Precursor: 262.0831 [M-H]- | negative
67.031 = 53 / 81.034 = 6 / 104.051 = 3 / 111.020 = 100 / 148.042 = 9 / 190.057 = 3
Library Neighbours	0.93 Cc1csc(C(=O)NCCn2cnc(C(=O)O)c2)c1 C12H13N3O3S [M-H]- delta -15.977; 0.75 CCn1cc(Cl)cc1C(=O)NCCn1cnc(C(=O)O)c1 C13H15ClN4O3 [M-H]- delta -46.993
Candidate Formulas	C10H15F2N3OS (0.0 ppm), C12H13N3O4 (-0.9 ppm), C7H14ClN7O2 (+2.4 ppm), C13H9N7 (-6.0 ppm); 20 CHNOPSFCl formulas within 10 ppm
Formula	C12H13N3O4
Fragments	111.020 C4H3N2O2-; 81.034 C5H5O-; 67.031 C3H3N2-
Groups	carboxylic acid; amide; furan; imidazole
Smiles	o1cc(C)cc1C(=O)NCCn1cnc(C(=O)O)c1
Name	1-{2-[(4-methylfuran-2-yl)formamido]ethyl}-1H-imidazole-4-carboxylic acid
Instrument	Bruker timsTOF Pro 2
Collision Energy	40 eV
Ccs	162.9
